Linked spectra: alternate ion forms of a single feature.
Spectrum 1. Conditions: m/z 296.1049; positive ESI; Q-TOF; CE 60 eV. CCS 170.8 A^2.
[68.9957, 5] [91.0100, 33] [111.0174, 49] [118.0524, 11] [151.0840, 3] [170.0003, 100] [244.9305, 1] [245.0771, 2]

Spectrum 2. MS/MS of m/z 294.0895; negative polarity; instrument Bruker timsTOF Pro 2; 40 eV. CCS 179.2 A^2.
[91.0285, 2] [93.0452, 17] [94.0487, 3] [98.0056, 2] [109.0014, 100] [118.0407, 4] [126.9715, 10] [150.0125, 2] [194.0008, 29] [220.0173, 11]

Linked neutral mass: 295.0976 from 296.1049 as [M+H]+; 295.0968 from 294.0895 as [M-H]-
{"formula": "C11H16F3N3OS", "fragments": "from the [M+H]+ precursor, 170.0003 C3H3F3N3S+, 68.9957 CF3+", "smiles": "CC(C)(C)OC1CC(Nc2nnc(C(F)(F)F)s2)C1"}
